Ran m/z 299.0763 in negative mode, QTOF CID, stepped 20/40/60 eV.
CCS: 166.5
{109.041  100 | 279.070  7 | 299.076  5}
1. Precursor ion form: [M-H]-
2. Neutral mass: 300.0834
3. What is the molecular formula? C12H11F3N4O2
4. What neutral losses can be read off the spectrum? FH (hydrogen fluoride) to 279.070
5. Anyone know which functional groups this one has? amide; pyridine; pyrazole; trifluoromethyl
6. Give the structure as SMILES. O=C(Cc1ccn(CC(F)(F)F)n1)Nc1ncccc1O
7. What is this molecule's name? N-(3-hydroxypyridin-2-yl)-2-[1-(2,2,2-trifluoroethyl)-1H-pyrazol-3-yl]acetamide
